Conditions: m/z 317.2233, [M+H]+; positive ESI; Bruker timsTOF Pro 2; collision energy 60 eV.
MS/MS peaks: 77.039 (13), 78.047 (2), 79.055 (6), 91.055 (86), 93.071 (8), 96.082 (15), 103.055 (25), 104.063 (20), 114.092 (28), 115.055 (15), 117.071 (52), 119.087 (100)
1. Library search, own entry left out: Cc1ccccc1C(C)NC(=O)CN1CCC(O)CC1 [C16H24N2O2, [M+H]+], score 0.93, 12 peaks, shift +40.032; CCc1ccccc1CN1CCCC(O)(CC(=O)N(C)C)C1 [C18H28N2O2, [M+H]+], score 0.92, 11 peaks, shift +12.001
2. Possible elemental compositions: C16H29FN2O3 (-0.6 ppm), C18H33ClO2 (-2.8 ppm), C19H28N2O2 (+3.0 ppm), C9H26F2N8O2 (+4.3 ppm), C16H32N2O2S (-7.7 ppm); 13 CHNOPSFCl formulas within 10 ppm
3. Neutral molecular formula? C19H28N2O2
4. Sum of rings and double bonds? 7
5. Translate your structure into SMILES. Cc1ccccc1C(C)N1CCC(C(O)C(=O)NC2CC2)CC1
